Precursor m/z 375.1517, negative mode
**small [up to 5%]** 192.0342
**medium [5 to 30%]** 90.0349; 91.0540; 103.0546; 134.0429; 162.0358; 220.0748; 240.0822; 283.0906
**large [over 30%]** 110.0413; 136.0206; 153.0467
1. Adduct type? [M-H]-
2. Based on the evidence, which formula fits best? C23H21FN2O2
3. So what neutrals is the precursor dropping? C7H8 (toluene) to 283.0906
4. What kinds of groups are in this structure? amide, benzene ring, aryl fluoride
5. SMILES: NC(=O)c1cc(NC(=O)C(Cc2ccccc2)Cc2ccccc2)ccc1F
6. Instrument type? Bruker timsTOF Pro 2
7. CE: 60 eV
8. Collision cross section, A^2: 196.9
